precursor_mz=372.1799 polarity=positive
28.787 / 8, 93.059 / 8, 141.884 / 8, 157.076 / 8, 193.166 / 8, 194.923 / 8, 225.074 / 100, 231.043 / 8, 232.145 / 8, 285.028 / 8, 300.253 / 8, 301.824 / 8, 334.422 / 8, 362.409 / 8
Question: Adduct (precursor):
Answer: [M+Na]+
Question: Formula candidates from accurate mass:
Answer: C14H28ClF4N3 (-0.3 ppm), C20H23N5O (+1.2 ppm), C19H27NO5 (+5.0 ppm), C11H26F3N5O4 (-8.6 ppm); 30 CHNOPSFCl formulas within 10 ppm
Question: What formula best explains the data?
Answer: C20H23N5O
Question: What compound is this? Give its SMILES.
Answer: CC(C)c1nnc2ccc(NC(=O)N(C)C3CCc4ccccc43)cn12
Question: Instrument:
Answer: Bruker timsTOF Pro 2
Question: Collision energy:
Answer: 20/40/60 eV combined
Question: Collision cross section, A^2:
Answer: 208.4
